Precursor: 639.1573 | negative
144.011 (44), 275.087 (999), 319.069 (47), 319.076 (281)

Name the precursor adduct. [2M-H]-
Uncharged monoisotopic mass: 320.0831
Based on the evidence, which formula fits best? C15H16N2O4S
Fragmentation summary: 319.076 C15H15N2O4S-; 144.011 C5H6NO2S-
Structure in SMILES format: Cn1cc(S(=O)(=O)N2CCc3ccccc3C2)cc1C(=O)O
Instrument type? Bruker timsTOF Pro 2
Collision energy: 40 eV
CCS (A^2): 285.5
